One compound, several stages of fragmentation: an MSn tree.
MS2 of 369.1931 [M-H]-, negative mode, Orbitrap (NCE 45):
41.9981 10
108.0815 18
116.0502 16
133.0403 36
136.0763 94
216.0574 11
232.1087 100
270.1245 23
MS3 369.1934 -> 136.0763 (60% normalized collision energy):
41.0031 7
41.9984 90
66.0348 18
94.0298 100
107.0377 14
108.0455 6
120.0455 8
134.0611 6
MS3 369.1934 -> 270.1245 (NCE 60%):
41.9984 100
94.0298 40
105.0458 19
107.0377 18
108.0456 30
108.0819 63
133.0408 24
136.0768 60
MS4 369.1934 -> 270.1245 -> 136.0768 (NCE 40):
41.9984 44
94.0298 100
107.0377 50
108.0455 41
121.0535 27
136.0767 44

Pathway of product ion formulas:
C20H25N4O3- -(C12H15N3O2)-> C8H10NO-
C20H25N4O3- -(C5H9NO)-> C15H16N3O2- -(C7H6N2O)-> C8H10NO-
Predicted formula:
C20H26N4O3
Suggested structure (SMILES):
c1(C(C)C)cc(C(=O)Nc2ccc(NC(=O)CCN(C)C)cc2)cc(=O)[nH]1
